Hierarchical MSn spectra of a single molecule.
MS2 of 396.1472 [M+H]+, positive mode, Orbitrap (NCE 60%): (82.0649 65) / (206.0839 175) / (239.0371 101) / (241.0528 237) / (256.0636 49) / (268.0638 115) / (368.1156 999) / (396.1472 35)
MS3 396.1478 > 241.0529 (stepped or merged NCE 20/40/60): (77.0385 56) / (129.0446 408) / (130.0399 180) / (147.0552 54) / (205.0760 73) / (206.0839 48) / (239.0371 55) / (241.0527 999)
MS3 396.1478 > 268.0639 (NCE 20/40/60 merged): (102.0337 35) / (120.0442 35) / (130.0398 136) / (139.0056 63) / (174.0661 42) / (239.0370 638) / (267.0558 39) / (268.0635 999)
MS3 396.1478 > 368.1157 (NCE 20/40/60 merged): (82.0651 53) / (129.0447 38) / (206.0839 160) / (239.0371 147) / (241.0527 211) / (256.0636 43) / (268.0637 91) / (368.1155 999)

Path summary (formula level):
C22H23ClN3O2+ -(C8H13NO2)-> C14H10ClN2+
C22H23ClN3O2+ -(C7H12O2)-> C15H11ClN3+
C22H23ClN3O2+ -(C2H4)-> C20H19ClN3O2+
FORMULA: C22H22ClN3O2
SMILES: CCOC(=O)C1CCN(c2nc(-c3ccc(Cl)cc3)nc3ccccc23)CC1
